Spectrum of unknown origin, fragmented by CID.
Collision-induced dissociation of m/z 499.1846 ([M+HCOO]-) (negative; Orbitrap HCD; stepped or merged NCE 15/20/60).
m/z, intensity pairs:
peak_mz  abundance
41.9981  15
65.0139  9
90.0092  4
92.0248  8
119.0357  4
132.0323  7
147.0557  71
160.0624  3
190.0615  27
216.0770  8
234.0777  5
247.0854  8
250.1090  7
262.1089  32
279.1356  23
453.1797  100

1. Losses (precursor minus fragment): CH2O2 (formic acid from the adduct) to 453.1797
2. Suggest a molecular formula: C24H22N8O2
3. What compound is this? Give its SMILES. Cn1c(=O)[nH]c2ccc(C(=O)NCCC3CN(c4ncnc5[nH]ncc45)c4ccccc43)cc21
